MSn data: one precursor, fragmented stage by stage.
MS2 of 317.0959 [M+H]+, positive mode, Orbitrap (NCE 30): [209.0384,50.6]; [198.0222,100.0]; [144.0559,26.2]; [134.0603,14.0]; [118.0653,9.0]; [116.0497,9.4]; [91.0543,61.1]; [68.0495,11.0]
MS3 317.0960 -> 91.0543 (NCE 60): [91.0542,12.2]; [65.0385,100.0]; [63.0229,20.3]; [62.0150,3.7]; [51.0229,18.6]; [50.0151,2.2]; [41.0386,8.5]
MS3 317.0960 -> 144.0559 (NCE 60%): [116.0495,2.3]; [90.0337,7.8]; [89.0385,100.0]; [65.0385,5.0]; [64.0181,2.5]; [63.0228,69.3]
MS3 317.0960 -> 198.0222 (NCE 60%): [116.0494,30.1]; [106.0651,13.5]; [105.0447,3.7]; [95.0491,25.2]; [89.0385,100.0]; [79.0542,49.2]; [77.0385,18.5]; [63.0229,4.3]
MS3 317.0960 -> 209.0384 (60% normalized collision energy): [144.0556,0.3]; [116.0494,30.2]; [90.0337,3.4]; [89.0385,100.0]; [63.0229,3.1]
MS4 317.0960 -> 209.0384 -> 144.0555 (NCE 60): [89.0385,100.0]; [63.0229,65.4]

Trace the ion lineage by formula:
C16H17N2O3S+ -(C9H10N2O3S)-> C7H7+
C16H17N2O3S+ -(C8H9N)-> C8H8NO3S+
C16H17N2O3S+ -(C7H8O)-> C9H9N2O2S+
- Formula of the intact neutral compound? C16H16N2O3S
- Please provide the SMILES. Cc1cccc(S(=O)(=O)N2CC3C4C=CC(O4)C3C2)c1C#N
